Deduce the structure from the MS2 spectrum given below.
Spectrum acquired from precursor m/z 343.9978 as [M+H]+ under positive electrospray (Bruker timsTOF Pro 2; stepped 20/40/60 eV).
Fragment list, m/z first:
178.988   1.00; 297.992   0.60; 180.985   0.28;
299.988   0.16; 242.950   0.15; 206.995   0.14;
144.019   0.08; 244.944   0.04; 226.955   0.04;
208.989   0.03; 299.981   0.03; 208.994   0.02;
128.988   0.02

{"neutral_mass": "342.9893", "precursor_ion": "C11H10ClF3NO4S+", "fragments": "297.992 C10H8ClF3NO2S+; 242.950 C7H3ClF3O2S+; 178.988 C7H3ClF3+", "neutral_losses": "CH2O2 (formic acid (or H2O + CO)) to 297.992", "formula": "C11H9ClF3NO4S", "rdbe": "6", "groups": "carboxylic acid, sulfonamide, benzene ring, trifluoromethyl, aryl chloride", "smiles": "O=C(O)C1CCN1S(=O)(=O)c1cc(C(F)(F)F)ccc1Cl", "name": "1-[2-chloro-5-(trifluoromethyl)benzenesulfonyl]azetidine-2-carboxylic acid"}
